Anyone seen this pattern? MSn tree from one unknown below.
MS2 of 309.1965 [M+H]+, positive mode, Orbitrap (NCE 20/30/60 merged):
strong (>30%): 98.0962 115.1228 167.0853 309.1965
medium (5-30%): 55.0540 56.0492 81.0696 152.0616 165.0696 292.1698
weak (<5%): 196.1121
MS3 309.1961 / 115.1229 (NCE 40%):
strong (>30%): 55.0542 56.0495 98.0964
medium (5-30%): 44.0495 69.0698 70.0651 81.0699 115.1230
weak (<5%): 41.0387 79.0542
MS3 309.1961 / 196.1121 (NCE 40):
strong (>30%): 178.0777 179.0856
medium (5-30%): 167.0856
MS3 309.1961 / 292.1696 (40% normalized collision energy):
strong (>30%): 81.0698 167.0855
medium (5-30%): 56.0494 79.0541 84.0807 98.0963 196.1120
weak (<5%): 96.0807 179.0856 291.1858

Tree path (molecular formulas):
C20H25N2O+, minus C14H10O gives C6H15N2+
C20H25N2O+, minus C6H11NO gives C14H14N+
C20H25N2O+, minus H3N gives C20H22NO+
Q: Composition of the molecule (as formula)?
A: C20H24N2O
Q: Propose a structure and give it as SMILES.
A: CC1CC(CN)CN1C(=O)Cc1ccc(-c2ccccc2)cc1
